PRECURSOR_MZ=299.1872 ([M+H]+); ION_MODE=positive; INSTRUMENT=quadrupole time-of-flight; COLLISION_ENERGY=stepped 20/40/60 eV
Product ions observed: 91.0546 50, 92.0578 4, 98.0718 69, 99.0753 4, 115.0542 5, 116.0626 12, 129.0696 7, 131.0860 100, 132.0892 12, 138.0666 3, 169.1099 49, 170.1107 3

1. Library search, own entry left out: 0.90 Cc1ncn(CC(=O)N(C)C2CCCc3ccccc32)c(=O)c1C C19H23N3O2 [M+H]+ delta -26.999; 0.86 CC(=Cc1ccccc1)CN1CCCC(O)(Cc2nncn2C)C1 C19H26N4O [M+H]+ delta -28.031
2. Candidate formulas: C17H22N4O (+1.9 ppm), C14H23FN4O2 (-1.9 ppm), C12H22F4N4 (+6.3 ppm), C10H19FN10 (+7.1 ppm), C14H26N4OS (-9.4 ppm); 18 CHNOPSFCl formulas within 10 ppm
3. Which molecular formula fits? C17H22N4O
4. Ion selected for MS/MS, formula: C17H23N4O+
5. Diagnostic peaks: 91.0546 = benzyl/tropylium
6. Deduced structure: CNCC(=O)Nc1c(C)cnn1C1CCCc2ccccc21
